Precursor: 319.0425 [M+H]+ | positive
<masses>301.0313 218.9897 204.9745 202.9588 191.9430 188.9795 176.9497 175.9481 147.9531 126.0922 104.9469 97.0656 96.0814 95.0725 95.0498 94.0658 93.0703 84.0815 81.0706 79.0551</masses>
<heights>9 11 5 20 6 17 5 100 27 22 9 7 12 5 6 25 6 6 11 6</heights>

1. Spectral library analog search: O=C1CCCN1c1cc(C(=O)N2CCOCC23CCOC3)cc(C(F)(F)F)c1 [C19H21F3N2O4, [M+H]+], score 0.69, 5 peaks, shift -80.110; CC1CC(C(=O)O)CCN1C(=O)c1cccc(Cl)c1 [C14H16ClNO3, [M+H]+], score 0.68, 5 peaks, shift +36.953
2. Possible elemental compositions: C9H8F2N6O3S (+1.8 ppm), C11H14N2O5S2 (+2.5 ppm), C13H16Cl2N2OS (-2.6 ppm), C11H14F4O2S2 (-6.0 ppm), C17H9F3OS (+8.2 ppm); 88 CHNOPSFCl formulas within 10 ppm
3. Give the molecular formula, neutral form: C11H14N2O5S2
4. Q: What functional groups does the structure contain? carboxylic acid, sulfonamide, pyrrolidine
5. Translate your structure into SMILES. s1cc(S(=O)(=O)N2CC3COCC3(C)C2)c(C(=O)O)n1
6. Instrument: Bruker timsTOF Pro 2
7. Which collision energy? 40 eV
8. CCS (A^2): 160.9
